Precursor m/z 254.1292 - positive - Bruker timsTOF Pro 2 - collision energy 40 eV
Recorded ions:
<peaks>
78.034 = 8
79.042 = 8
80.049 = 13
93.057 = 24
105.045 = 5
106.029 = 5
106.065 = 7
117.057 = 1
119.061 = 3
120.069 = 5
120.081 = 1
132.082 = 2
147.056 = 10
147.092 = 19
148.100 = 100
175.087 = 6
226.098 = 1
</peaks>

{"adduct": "[M+H]+", "formula": "C15H15N3O", "groups": "amide, pyridine, pyrrolidine", "smiles": "c1(C2CCCN2C(=O)c2ccccn2)ccncc1"}
